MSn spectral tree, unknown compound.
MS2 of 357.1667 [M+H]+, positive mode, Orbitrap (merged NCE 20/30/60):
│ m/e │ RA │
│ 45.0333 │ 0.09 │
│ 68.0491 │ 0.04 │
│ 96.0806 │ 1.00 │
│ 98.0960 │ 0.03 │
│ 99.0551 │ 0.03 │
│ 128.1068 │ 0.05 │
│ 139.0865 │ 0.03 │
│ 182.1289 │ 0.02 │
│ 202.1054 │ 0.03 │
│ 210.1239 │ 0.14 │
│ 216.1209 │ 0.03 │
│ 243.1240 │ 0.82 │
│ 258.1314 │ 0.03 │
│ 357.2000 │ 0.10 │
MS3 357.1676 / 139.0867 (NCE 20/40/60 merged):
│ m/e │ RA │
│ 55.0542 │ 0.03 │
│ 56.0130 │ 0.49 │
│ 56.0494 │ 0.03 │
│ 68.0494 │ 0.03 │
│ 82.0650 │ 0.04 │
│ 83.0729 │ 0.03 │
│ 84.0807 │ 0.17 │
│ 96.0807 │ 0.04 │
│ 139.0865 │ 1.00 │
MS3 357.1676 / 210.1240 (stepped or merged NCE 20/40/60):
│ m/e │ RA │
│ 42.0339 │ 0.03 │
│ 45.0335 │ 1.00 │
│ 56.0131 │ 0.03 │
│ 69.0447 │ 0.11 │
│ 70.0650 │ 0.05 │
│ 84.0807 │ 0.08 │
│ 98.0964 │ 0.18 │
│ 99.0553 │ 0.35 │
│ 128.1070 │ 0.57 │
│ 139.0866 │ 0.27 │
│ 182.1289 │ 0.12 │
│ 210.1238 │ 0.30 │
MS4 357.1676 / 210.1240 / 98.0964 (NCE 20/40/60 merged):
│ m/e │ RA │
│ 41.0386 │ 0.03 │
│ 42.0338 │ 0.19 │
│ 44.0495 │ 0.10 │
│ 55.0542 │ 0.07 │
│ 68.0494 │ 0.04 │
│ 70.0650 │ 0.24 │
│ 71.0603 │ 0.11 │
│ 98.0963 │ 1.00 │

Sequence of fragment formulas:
C17H21N6O3+, minus C10H10N4O2 gives C7H11N2O+
C17H21N6O3+, minus C7H5N3O gives C10H16N3O2+, minus C4H4N2O2 gives C6H12N+
1. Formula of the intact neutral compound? C17H20N6O3
2. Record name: 2-[5-({2-[3-(METHOXYMETHYL)-1,2,4-OXADIAZOL-5-YL]PIPERIDIN-1-YL}METHYL)-1,2,4-OXADIAZOL-3-YL]PYRIDINE
3. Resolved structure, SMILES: c1(C2CCCCN2Cc2nc(-c3ccccn3)no2)nc(COC)no1
